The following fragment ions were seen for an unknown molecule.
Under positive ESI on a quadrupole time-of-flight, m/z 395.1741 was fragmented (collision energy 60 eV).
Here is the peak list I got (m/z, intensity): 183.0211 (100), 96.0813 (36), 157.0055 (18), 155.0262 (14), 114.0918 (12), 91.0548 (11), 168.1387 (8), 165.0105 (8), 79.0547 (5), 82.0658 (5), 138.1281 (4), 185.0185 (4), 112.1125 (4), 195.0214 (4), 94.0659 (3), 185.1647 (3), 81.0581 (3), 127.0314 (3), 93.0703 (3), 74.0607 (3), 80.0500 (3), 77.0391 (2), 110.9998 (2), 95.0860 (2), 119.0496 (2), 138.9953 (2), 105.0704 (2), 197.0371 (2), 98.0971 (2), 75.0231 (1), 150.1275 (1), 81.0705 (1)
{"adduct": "[M+H]+", "neutral_mass": "394.1659", "precursor_ion": "C20H28ClN2O4+", "fragments": "183.0211 C9H8ClO2+; 157.0055 C7H6ClO2+; 155.0262 C8H8ClO+; 114.0918 C6H12NO+; 96.0813 C6H10N+", "diagnostic_ions": "91.0548 = benzyl/tropylium", "formula": "C20H27ClN2O4", "rdbe": "8", "groups": "amide, primary amine, benzene ring, piperidine, aryl chloride", "name": "1-[4-(4-aminooxan-2-yl)piperidin-1-yl]-2-(8-chloro-2,3-dihydro-1,4-benzodioxin-6-yl)ethan-1-one", "smiles": "NC1CCOC(C2CCN(C(=O)Cc3cc(Cl)c4c(c3)OCCO4)CC2)C1"}
